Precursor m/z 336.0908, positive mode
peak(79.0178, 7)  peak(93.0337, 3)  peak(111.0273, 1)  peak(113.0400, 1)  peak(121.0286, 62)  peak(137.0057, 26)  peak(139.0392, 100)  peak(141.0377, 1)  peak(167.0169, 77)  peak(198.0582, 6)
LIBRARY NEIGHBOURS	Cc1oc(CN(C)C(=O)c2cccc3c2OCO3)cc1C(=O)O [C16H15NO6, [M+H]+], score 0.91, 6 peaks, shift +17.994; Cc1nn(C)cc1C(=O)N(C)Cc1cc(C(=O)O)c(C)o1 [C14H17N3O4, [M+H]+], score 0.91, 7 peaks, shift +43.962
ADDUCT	[M+H]+
CANDIDATE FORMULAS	C8H19ClFN5O4S (+1.5 ppm), C16H17NO5S (+2.3 ppm), C12H17NO10 (-5.1 ppm), C9H17F3N3O5P (-6.8 ppm); 78 CHNOPSFCl formulas within 10 ppm
FORMULA	C16H17NO5S
FRAGMENTS	167.0169 C8H7O2S+; 139.0392 C7H7O3+; 121.0286 C7H5O2+
SMILES	Cc1oc(CN(C)C(=O)c2cc3c(s2)CCOC3)cc1C(=O)O
NAME	2-methyl-5-[(N-methyl-1-{4H,6H,7H-thieno[3,2-c]pyran-2-yl}formamido)methyl]furan-3-carboxylic acid
INSTRUMENT	Bruker timsTOF Pro 2
COLLISION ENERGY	40 eV
CCS	250.4
